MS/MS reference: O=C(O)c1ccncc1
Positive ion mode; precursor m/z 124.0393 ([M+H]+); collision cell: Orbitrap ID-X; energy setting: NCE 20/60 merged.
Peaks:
53.038 <19> 78.034 <4> [C5H4N+] 79.041 <6> [C5H5N+] 80.049 <36> [C5H6N+] 96.044 <20> [C5H6NO+] 124.039 <100> [C6H6NO2+]
